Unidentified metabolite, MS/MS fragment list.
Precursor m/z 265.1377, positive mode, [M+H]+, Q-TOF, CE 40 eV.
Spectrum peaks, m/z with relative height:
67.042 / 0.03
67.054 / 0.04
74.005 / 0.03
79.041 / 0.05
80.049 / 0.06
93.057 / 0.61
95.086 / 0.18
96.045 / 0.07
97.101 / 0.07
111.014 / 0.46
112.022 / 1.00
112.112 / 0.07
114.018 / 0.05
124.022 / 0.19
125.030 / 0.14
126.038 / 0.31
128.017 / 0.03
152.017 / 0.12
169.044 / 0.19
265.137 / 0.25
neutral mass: 264.1296
precursor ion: C14H21N2OS+
fragments: 112.022 C5H6NS+; 111.014 C5H5NS+; 93.057 C6H7N+
formula: C14H20N2OS
rdbe: 6
groups: amide; thioether; pyridine
smiles: O=C(CSc1ccncc1)NC1CCCCCC1
